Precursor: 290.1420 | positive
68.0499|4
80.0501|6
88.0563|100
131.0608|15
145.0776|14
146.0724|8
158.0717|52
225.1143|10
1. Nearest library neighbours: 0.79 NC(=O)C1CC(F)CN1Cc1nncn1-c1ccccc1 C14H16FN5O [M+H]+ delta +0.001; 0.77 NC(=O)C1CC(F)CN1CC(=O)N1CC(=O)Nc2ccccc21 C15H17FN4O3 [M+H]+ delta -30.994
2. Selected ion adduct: [M+H]+
3. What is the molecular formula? C14H16FN5O
4. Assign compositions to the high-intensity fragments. 158.0717 C9H8N3+; 145.0776 C6H10FN2O+; 88.0563 C4H7FN+; 68.0499 C4H6N+
5. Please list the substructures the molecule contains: amide, tertiary amine, benzene ring, pyrrolidine
6. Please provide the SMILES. c1cccc(-n2ncnc2CN2CC(F)CC2C(N)=O)c1
7. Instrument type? Bruker timsTOF Pro 2
8. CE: 40 eV
9. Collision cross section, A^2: 164.1
